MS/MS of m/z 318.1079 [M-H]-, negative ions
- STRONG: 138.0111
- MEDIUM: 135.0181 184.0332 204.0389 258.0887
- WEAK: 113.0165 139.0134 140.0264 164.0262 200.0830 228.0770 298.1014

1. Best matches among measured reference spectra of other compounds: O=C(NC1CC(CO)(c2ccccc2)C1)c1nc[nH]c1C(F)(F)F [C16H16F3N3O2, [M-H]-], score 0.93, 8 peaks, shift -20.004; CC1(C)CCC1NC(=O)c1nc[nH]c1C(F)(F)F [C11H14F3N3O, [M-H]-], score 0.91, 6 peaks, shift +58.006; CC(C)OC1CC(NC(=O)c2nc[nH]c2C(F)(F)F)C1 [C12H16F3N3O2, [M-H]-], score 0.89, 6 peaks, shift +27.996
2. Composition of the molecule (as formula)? C13H16F3N3O3
3. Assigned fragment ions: 184.0332 C7H4F2N3O-; 138.0111 C5HFN3O-; 135.0181 C4H2F3N2-
4. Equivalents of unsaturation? 6
5. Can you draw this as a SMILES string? O=C(NC1CC(O)C12CCOCC2)c1nc[nH]c1C(F)(F)F
6. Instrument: Bruker timsTOF Pro 2
7. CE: 40 eV
8. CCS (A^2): 169.3
